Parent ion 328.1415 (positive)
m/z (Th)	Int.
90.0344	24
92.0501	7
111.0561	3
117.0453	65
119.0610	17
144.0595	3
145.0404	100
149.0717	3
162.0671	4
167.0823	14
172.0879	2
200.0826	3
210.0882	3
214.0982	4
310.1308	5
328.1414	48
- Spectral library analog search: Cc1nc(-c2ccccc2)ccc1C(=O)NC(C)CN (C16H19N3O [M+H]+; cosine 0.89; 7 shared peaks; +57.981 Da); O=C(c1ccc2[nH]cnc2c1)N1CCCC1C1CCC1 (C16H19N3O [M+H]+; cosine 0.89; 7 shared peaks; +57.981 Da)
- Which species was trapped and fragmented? [M+H]+
- Neutral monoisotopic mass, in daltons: 327.1331
- Which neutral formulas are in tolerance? C14H22N3O4P (-1.7 ppm), C16H17N5O3 (+3.3 ppm), C14H19F2N5S (+4.0 ppm); 40 CHNOPSFCl formulas within 10 ppm
- Which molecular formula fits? C16H17N5O3
- Top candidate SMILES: N(C(=O)c1ncc2ccccn12)C1COCC1Oc1cnn(C)c1
- Instrument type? Bruker timsTOF Pro 2
- Which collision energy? 20/40/60 eV combined
- Collision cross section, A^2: 172.3
